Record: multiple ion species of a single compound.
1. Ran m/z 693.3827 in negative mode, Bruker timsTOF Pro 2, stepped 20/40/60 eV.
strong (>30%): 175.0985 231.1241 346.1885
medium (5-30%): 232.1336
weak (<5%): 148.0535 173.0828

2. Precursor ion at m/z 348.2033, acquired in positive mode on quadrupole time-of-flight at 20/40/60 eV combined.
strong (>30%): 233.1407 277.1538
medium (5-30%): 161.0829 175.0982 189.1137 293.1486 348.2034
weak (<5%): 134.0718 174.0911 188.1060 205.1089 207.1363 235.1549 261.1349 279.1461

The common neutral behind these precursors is 347.1950 from 693.3827 as [2M-H]-; 347.1960 from 348.2033 as [M+H]+.
{"formula": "C17H25N5O3", "fragments": "from the [2M-H]- precursor, 346.1885 C17H24N5O3-, 175.0985 C9H11N4-", "smiles": "C=CC(C)ONC(=O)N1CCc2nnc(N3CCCOCC3)cc2C1"}
